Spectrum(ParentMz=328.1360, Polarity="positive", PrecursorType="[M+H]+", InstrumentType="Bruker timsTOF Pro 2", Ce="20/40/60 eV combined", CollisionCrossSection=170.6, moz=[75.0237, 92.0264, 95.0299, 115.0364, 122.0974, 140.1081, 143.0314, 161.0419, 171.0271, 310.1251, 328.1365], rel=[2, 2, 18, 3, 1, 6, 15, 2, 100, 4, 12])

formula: C16H19F2NO4
smiles: C(CC(=O)O)C1CCCCN1C(=O)c1cccc(OC(F)F)c1
name: 3-{1-[3-(difluoromethoxy)benzoyl]piperidin-2-yl}propanoic acid
